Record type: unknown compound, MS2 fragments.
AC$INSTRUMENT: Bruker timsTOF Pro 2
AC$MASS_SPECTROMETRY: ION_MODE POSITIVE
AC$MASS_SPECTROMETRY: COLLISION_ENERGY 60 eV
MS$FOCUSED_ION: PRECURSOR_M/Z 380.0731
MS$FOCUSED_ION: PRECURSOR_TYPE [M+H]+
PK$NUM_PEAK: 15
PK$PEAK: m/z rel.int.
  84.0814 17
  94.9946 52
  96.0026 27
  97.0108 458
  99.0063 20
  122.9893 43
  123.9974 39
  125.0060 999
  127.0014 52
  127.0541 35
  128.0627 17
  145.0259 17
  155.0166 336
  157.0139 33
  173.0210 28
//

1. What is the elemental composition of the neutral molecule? C18H18ClNO4S
2. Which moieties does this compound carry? carboxylic acid, amide, methoxy, benzene ring, pyrrolidine, thiophene, aryl chloride
3. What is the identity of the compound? (3S,4R)-4-(4-chlorophenyl)-1-[4-(methoxymethyl)thiophene-2-carbonyl]pyrrolidine-3-carboxylic acid
4. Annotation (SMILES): c1cc(C2CN(C(=O)c3cc(COC)cs3)CC2C(=O)O)ccc1Cl
